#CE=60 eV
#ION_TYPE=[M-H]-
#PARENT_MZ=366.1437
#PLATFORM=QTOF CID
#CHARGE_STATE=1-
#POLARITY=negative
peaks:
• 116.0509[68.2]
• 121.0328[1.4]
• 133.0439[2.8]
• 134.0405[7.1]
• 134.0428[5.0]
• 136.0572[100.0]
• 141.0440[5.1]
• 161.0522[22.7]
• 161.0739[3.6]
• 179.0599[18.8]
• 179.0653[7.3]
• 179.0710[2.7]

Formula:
C18H20F3N3O2
Which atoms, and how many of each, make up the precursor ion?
C18H19F3N3O2-
Which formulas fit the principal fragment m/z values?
136.0572 C8H7FN-, 134.0405 C8H5FN-, 116.0509 C8H6N-
How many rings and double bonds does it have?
9
Structure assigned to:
N-[(4-acetamidophenyl)methyl]-2,5-dimethyl-1-(2,2,2-trifluoroethyl)-1H-pyrrole-3-carboxamide
Proposed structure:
C(NC(=O)c1cc(C)n(CC(F)(F)F)c1C)c1ccc(NC(C)=O)cc1
